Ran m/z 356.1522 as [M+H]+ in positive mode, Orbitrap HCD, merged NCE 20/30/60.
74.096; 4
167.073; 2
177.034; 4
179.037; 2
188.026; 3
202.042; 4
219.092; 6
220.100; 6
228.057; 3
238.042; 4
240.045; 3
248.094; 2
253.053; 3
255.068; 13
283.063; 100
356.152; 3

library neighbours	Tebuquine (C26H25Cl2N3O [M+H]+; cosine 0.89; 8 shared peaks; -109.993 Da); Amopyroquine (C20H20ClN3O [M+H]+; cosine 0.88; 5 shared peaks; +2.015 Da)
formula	C20H22ClN3O
fragments	283.063 C16H12ClN2O+; 255.068 C15H12ClN2+; 219.092 C15H11N2+
neutral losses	C4H11N (diethylamine) to 283.063
class	Quinolines and derivatives / Aminoquinolines and derivatives
groups	phenol; tertiary amine; aniline nitrogen; benzene ring; pyridine; aryl chloride
smiles	c12ccc(Cl)cc1nccc2Nc1ccc(O)c(CN(CC)CC)c1
name	amodiaquine
